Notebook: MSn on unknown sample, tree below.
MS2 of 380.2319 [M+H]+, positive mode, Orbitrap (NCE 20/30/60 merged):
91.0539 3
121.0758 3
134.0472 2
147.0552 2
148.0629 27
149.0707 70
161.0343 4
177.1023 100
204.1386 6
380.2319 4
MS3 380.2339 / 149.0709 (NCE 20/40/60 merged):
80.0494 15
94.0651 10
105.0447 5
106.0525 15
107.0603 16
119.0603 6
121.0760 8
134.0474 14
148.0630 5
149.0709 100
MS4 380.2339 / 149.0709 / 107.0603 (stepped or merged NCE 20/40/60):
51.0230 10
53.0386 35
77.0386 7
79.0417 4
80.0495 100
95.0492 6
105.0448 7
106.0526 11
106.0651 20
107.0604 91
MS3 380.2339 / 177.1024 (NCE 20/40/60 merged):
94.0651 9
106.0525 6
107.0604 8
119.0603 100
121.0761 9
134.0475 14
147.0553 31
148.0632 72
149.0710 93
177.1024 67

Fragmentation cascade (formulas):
C23H30N3O2+, minus C15H21NO gives C8H9N2O+, minus C2H2O gives C6H7N2+
C23H30N3O2+, minus C13H17NO gives C10H13N2O+
Q: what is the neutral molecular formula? C23H29N3O2. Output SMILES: CCN(C)c1ccccc1NC(=O)N1CC2(CCOCC2)C1c1ccccc1.
